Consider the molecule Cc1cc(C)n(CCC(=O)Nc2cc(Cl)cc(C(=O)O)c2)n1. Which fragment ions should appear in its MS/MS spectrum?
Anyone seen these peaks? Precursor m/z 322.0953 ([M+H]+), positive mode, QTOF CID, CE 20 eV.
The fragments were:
| mass/charge | Relative | annotation |
| ---: | ---: | ---: |
| 97.0765 | 58 | C5H9N2+ |
| 151.0870 | 100 | C8H11N2O+ |
| 208.0164 | 16 | C10H7ClNO2+ |
| 226.0269 | 45 | C10H9ClNO3+ |
| 322.0956 | 41 | C15H17ClN3O3+ |
Ion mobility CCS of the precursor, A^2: 180.4
